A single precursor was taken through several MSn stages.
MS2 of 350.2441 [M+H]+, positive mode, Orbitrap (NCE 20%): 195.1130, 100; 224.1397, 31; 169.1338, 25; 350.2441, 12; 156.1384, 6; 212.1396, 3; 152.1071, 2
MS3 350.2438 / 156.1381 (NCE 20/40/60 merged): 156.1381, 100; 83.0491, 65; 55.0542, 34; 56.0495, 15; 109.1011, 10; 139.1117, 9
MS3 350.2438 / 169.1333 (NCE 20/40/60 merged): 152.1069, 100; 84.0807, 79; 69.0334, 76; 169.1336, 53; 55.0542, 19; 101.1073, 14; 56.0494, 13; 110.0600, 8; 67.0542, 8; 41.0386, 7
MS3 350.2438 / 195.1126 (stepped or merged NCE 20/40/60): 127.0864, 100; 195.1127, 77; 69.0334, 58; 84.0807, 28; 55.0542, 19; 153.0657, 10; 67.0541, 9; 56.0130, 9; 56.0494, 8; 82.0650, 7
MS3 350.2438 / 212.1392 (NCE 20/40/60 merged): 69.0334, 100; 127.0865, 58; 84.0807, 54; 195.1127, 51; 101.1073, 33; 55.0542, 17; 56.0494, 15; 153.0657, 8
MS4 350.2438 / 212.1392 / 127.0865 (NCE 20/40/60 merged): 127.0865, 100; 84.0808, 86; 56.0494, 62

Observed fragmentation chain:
C19H32N3O3+, minus C10H14N2O2 gives C9H18NO+
C19H32N3O3+, minus C10H15NO2 gives C9H17N2O+
C19H32N3O3+, minus C9H17NO gives C10H15N2O2+
C19H32N3O3+, minus C9H14O gives C10H18N3O2+, minus C4H7NO gives C6H11N2O+
formula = C19H31N3O3
smiles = CC(C)(CNC(=O)NC1CCN(C(=O)C2CC2)CC1)C1=CCOCC1
